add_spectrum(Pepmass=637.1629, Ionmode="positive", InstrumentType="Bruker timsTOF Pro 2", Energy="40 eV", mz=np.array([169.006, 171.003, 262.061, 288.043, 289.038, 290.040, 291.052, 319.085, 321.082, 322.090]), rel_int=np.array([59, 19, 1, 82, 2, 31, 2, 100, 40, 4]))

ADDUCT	[2M+H]+
FORMULA	C16H15ClN2O3
FRAGMENTS	319.085 C16H16ClN2O3+, 288.043 C15H11ClNO3+, 169.006 C8H6ClO2+
GROUPS	amide; methoxy; benzene ring; aryl chloride
SMILES	CNC(=O)c1cccc(NC(=O)c2cc(Cl)ccc2OC)c1
